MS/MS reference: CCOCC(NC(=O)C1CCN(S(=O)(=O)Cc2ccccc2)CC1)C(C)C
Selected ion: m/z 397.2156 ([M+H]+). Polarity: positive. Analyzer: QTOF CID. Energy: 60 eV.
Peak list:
91.054 100, 112.022 7, 82.065 6, 65.038 2
Collision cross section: 189.1
